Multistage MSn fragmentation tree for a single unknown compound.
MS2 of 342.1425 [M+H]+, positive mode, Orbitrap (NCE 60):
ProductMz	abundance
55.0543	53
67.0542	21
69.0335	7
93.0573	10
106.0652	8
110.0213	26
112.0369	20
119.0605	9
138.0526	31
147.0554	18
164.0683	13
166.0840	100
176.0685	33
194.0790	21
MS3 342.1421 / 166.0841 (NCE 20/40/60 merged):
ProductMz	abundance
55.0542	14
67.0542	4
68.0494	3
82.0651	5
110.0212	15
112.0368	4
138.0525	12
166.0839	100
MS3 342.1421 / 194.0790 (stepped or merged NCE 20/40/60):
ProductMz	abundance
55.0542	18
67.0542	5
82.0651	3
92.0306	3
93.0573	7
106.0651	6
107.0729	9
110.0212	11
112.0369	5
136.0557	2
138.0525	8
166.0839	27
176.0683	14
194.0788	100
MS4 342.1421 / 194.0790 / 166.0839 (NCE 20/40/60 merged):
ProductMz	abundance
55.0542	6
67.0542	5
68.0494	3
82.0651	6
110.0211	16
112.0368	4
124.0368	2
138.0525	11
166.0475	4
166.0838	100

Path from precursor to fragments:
C16H19F3N3O2+, minus C9H8N2O2 gives C7H11F3N+
C16H19F3N3O2+, minus C8H8N2O gives C8H11F3NO+, minus CO gives C7H11F3N+
Which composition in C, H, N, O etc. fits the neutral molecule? C16H18F3N3O2. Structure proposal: C1(=O)CN(C(=O)C2CCN(CC(F)(F)F)CC2)c2ccccc2N1.
